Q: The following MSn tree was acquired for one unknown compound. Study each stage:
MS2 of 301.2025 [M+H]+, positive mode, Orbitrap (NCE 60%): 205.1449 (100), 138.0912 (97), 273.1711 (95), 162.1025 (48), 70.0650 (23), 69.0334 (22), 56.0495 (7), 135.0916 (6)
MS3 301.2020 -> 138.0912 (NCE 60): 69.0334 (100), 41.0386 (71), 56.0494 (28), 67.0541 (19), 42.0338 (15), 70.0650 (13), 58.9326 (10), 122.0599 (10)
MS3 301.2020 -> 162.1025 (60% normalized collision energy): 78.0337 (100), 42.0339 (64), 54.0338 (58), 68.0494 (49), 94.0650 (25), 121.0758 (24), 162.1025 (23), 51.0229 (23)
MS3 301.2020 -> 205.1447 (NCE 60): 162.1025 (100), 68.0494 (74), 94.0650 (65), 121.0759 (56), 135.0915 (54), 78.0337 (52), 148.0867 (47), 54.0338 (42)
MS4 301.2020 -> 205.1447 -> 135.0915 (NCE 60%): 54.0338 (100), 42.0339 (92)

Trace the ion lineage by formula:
C17H25N4O+ -(C9H13N3)-> C8H12NO+
C17H25N4O+ -(C8H13NO)-> C9H12N3+
C17H25N4O+ -(C6H8O)-> C11H17N4+ -(C3H6N2)-> C8H11N2+
What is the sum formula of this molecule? C17H24N4O
Translate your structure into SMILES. C1(c2cc(N3CCN(C(=O)C4CC4)CC3)nc(C)n2)CCC1
